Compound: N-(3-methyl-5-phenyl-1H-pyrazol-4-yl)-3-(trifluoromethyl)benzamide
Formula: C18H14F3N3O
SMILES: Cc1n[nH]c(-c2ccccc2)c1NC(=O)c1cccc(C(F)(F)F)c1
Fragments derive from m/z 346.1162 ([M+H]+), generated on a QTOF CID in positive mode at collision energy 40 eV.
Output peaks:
peak_list = [(128.0624, 2), (145.0265, 25, "C7H4F3+"), (157.0767, 8), (173.0215, 100, "C8H4F3O+"), (328.1059, 3, "C18H13F3N3+"), (346.1160, 2, "C18H15F3N3O+")]
